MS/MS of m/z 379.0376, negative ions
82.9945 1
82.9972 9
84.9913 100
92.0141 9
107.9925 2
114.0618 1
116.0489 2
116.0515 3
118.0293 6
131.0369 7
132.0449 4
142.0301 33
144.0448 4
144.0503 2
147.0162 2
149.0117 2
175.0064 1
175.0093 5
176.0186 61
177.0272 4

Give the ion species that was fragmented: [M-H]-. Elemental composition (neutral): C17H11F3N2O3S. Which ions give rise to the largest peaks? 118.0293 C7H4NO-, 92.0141 C5H2NO-, 84.9913 CF3O-. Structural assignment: O=C(Nc1cccc(OC(F)(F)F)c1)c1ccc(-c2cccs2)[nH]c1=O. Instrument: Bruker timsTOF Pro 2. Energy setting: 60 eV. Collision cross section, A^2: 184.6.
